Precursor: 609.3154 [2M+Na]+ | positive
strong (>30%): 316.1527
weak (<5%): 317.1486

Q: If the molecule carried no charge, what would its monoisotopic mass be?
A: 293.1627
Q: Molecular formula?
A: C16H23NO4
Q: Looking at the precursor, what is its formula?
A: C32H46N2NaO8+
Q: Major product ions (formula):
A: 316.1527 C16H23NNaO4+
Q: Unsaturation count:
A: 6
Q: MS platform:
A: Bruker timsTOF Pro 2
Q: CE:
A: 20 eV
Q: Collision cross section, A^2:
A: 259.6
